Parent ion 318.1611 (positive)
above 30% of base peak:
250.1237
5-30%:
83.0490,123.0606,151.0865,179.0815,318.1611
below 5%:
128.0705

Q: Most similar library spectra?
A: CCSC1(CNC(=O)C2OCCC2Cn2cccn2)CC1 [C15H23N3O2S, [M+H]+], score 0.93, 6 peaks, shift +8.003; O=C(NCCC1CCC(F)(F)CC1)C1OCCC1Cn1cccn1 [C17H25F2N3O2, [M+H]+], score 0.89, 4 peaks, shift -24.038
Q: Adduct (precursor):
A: [M+H]+
Q: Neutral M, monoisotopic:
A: 317.1540
Q: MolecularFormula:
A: C17H20FN3O2
Q: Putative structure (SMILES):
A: Cc1ccc(CNC(=O)C2OCCC2Cn2cccn2)cc1F
Q: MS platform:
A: Orbitrap ID-X
Q: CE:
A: NCE 20%
